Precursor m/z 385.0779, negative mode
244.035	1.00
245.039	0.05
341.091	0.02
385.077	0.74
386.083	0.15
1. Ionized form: [M-H]-
2. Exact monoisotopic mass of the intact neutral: 386.0849
3. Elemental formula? C18H15FN4O3S
4. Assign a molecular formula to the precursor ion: C18H14FN4O3S-
5. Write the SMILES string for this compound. O=C(O)C1CCCN1C(=O)c1nc(-c2cccs2)n(-c2cccc(F)c2)n1
6. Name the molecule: (2R)-1-[1-(3-fluorophenyl)-5-(thiophen-2-yl)-1H-1,2,4-triazole-3-carbonyl]pyrrolidine-2-carboxylic acid
7. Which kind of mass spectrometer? Bruker timsTOF Pro 2
8. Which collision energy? 20 eV
9. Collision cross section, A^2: 190.8
